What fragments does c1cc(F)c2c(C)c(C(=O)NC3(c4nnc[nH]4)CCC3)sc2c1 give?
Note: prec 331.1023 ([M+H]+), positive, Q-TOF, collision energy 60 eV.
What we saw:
• [78.0344 0.06]
• [95.0608 0.03]
• [101.0390 0.05]
• [107.0482 0.06]
• [121.0454 0.08]
• [122.0718 0.10] "C6H8N3+"
• [133.0453 0.08]
• [145.0110 0.34] "C9H5S+"
• [165.0173 1.00] "C9H6FS+"
• [193.0120 0.33] "C10H6FOS+"
